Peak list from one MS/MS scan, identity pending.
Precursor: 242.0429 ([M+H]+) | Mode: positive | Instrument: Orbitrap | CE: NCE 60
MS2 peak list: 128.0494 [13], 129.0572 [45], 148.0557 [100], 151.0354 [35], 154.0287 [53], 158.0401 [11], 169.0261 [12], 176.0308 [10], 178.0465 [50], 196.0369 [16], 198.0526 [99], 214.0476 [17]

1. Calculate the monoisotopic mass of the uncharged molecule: 241.0351
2. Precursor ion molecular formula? C11H7F3NO2+
3. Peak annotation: 214.0476 C10H7F3NO+; 198.0526 C10H7F3N+; 196.0369 C10H5F3N+; 178.0465 C10H6F2N+; 158.0401 C10H5FN+; 154.0287 C10H4NO+; 129.0572 C9H7N+; 128.0494 C9H6N+
4. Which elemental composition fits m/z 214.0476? C10H7F3NO+
5. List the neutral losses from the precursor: CO (carbon monoxide) to 214.0476, CO2 (carbon dioxide) to 198.0526, CH2O2 (formic acid (or H2O + CO)) to 196.0369
6. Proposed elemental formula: C11H6F3NO2
7. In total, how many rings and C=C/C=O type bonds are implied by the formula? 8
8. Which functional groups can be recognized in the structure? carboxylic acid; benzene ring; pyridine; trifluoromethyl
9. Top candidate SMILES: O=C(O)c1cnc2ccccc2c1C(F)(F)F
